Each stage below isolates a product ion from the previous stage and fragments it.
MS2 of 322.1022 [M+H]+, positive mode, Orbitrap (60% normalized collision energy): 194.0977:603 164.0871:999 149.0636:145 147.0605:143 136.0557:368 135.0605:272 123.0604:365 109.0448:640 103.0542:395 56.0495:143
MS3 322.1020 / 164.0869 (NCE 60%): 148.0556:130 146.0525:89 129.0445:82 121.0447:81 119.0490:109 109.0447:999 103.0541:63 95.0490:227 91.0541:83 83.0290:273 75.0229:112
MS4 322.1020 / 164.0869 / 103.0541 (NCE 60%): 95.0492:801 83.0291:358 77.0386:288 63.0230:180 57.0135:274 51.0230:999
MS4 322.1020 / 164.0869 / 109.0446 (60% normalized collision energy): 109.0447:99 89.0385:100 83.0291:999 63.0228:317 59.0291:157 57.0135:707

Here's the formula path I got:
C15H17FN3O2S+, minus C5H6N2O2S gives C10H11FN+, minus C2H4FN gives C8H7+
C15H17FN3O2S+, minus C5H6N2O2S gives C10H11FN+, minus C3H5N gives C7H6F+
Candidate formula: C15H16FN3O2S
Which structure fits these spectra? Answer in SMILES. c1(NC(=O)CN2CCOC(c3cccc(F)c3)C2)nccs1
